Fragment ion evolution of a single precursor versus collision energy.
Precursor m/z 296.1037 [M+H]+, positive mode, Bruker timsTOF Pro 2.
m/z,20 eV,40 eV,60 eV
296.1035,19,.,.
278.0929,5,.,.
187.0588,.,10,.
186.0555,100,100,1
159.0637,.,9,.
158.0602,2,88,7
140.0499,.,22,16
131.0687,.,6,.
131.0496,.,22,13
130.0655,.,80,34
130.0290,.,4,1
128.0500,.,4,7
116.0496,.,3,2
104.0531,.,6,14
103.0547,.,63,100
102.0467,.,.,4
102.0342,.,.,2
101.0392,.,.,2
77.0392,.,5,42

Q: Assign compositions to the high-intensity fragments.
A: 186.0555 C11H8NO2+; 158.0602 C10H8NO+; 140.0499 C10H6N+; 130.0655 C9H8N+; 77.0392 C6H5+
Q: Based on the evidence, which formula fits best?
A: C16H13N3O3
Q: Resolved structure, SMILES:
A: Cc1nc(-c2ccco2)ccc1C(=O)Nc1ncccc1O
